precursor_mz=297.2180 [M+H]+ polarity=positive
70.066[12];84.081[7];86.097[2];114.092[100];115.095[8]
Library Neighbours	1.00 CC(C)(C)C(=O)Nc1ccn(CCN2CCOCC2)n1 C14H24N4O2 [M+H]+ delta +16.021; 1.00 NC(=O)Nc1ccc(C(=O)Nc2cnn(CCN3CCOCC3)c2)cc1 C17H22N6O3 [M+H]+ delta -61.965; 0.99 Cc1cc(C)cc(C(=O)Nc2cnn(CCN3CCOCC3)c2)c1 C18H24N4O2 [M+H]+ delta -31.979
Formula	C16H28N2O3
Fragments	114.092 C6H12NO+; 84.081 C5H10N+; 70.066 C4H8N+
Smiles	CC(C(=O)N1CCOC2(CCCCC2)C1)N1CCOCC1
Instrument	Bruker timsTOF Pro 2
Collision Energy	60 eV
Ccs	172.4
